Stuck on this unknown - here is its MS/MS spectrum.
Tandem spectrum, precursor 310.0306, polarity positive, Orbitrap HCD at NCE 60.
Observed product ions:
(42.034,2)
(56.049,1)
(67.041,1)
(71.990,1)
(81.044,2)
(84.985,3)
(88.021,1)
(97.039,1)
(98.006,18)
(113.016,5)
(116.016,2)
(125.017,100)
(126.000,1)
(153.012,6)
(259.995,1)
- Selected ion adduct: [M+H]+
- Deduce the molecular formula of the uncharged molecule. C12H11N3O3S2
- Enter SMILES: O=C(CSc1ncccn1)Nc1ccsc1C(=O)OC
